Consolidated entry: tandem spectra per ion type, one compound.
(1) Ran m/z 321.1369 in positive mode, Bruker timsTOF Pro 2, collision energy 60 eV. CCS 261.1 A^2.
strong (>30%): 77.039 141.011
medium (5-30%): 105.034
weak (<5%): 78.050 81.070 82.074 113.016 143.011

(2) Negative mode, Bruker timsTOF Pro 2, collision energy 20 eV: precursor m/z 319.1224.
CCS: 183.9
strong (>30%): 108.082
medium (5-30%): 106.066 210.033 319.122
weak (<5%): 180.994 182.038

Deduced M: 320.1296 from 321.1369 as [M+H]+, 320.1297 from 319.1224 as [M-H]-.
What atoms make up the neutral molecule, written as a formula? C17H21ClN2O2. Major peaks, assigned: from the [M+H]+ precursor, 141.011 C7H6ClO+; 105.034 C7H5O+; 81.070 C6H9+; 77.039 C6H5+. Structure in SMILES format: CCOc1ccc(CNC(=O)C2(C#N)CCCCC2)cc1Cl.
